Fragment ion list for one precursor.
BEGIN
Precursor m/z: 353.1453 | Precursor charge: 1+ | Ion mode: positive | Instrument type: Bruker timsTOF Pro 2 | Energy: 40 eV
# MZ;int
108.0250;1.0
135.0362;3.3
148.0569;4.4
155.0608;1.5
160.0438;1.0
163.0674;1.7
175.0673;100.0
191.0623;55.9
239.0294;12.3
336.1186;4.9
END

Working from [M+H]+: M = 353.1453 - 1.0073 = 352.1380 Da.
Of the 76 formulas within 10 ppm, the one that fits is C16H21FN4O2S (+3.1 ppm, RDBE 8).
Which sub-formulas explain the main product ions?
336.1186 C16H19FN3O2S+, loss of ammonia (H3N)
239.0294 C10H8FN2O2S+, loss of C6H14N2
175.0673 C10H8FN2+, loss of C6H14N2O2S
Interpreted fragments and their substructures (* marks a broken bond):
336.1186 *CC1CCN(S(=O)(=O)c2ccc(-n3cc(C)cn3)c(F)c2)CC1
239.0294 *S(=O)(=O)c1ccc(-n2cc(C)cn2)c(F)c1
175.0673 *c1ccc(-n2cc(C)cn2)c(F)c1
It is 1-{1-[3-fluoro-4-(4-methyl-1H-pyrazol-1-yl)benzenesulfonyl]piperidin-4-yl}methanamine, C16H21FN4O2S; SMILES string Cc1cnn(-c2ccc(S(=O)(=O)N3CCC(CN)CC3)cc2F)c1.
